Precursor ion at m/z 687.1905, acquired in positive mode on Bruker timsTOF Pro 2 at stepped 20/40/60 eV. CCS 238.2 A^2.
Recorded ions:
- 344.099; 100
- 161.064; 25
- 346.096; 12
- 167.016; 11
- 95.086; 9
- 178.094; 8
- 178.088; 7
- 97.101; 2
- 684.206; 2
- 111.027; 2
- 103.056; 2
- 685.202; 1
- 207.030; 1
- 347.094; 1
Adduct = [2M+H]+
Neutral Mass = 343.0912
Precursor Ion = C30H43N2O8S4+
Fragments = 344.099 C15H22NO4S2+; 167.016 C8H7O2S+; 161.064 C7H13O2S+; 95.086 C7H11+
Formula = C15H21NO4S2
Rdbe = 6
Groups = sulfone, secondary amine, benzene ring
Smiles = CC(NC1CS(=O)(=O)c2ccccc21)C1CCS(=O)(=O)CC1
